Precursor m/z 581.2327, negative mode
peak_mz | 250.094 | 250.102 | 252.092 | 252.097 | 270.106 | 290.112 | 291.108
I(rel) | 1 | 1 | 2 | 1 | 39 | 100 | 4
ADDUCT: [2M-H]-
FORMULA: C12H16F3N3O2
PRECURSOR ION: C24H31F6N6O4-
SMILES: C(=O)(NCC1(O)CCCC(C(F)(F)F)C1)c1cc[nH]n1
INSTRUMENT: Bruker timsTOF Pro 2
COLLISION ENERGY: 40 eV
CCS: 240.0
